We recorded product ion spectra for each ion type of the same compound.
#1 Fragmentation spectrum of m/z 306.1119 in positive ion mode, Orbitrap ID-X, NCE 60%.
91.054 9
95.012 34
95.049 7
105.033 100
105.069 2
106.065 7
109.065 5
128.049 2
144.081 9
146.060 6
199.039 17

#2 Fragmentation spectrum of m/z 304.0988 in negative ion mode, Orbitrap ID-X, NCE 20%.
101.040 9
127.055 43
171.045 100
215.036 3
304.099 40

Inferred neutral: 305.1046 from 306.1119 as [M+H]+, 305.1061 from 304.0988 as [M-H]-
{"formula": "C19H15NO3", "fragments": "from the [M-H]- precursor, 171.045 C11H7O2-, 127.055 C10H7-", "smiles": "Cc1cccc(NC(=O)c2ccc(C(=O)c3ccccc3)o2)c1", "name": "5-benzoyl-N-(3-methylphenyl)-2-furamide"}
